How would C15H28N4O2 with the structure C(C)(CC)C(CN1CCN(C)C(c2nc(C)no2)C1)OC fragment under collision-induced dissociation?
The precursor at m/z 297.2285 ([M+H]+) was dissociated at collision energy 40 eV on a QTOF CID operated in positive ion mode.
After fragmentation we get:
82.0659 29 C5H8N+
83.0618 64 C4H7N2+
97.0768 316 C5H9N2+
98.0847 999 C5H10N2+
111.0925 141 C6H11N2+
124.1005 413 C7H12N2+
181.1710 185 C11H21N2+
198.1735 41 C11H22N2O+
213.1974 137 C12H25N2O+
Collision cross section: 170.3
